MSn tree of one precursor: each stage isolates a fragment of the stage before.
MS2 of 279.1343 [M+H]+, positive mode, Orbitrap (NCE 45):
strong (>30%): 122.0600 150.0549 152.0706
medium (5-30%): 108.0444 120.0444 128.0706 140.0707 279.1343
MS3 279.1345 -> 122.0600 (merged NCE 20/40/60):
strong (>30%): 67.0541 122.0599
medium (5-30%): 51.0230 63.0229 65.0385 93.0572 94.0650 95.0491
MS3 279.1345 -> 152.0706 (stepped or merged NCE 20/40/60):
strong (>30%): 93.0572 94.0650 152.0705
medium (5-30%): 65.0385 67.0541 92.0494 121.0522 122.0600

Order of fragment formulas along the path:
C14H19N2O4+ -(C7H11NO3)-> C7H8NO+
C14H19N2O4+ -(C6H9NO2)-> C8H10NO2+
Question: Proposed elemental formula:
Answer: C14H18N2O4
Question: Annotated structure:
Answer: O=C(c1cncc(COC)c1)N1CCCC(C(=O)O)C1
